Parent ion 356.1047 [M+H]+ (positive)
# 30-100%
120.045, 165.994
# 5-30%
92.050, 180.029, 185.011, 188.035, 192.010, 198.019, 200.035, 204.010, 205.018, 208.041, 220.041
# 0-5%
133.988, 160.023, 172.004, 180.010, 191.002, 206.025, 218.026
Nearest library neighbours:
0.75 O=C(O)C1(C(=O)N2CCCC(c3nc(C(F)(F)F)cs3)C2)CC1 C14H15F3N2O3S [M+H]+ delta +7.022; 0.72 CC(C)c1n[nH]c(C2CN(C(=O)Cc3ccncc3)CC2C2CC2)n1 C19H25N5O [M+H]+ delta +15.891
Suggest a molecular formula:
C16H16F3N3OS
Which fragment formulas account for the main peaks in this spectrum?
220.041 C9H9F3NS+; 208.041 C8H9F3NS+; 192.010 C7H5F3NS+; 165.994 C5H3F3NS+; 120.045 C7H6NO+
Structure, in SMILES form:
O=C(Cc1ccncc1)N1CCCC(c2nc(C(F)(F)F)cs2)C1
Compound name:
2-(pyridin-4-yl)-1-{3-[4-(trifluoromethyl)-1,3-thiazol-2-yl]piperidin-1-yl}ethan-1-one
Which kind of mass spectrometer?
Bruker timsTOF Pro 2
CE:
60 eV
CCS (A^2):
176.9
